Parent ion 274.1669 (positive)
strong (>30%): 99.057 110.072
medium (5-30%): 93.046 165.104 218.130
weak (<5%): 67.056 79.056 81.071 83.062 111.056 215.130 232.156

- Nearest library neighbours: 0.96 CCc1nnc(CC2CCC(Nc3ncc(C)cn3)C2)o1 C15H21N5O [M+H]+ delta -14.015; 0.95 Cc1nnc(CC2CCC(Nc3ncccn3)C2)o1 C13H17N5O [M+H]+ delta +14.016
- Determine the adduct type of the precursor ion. [M+H]+
- Top-ranked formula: C14H19N5O
- Top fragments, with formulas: 165.104 C9H13N2O+, 110.072 C5H8N3+, 99.057 C4H7N2O+, 93.046 C5H5N2+, 83.062 C4H7N2+
- Sum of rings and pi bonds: 8
- Structure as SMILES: Cc1cnc(NC2CCC(Cc3nnc(C)o3)C2)nc1
- Give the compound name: 5-methyl-N-[(1S,3R)-3-[(5-methyl-1,3,4-oxadiazol-2-yl)methyl]cyclopentyl]pyrimidin-2-amine
- Instrument: Bruker timsTOF Pro 2
- Collision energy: 40 eV
- CCS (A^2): 163.0
